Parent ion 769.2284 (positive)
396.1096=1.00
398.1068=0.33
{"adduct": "[2M+Na]+", "formula": "C19H20ClN3O3", "instrument": "Bruker timsTOF Pro 2", "collision_energy": "40 eV", "ccs": "265.2"}
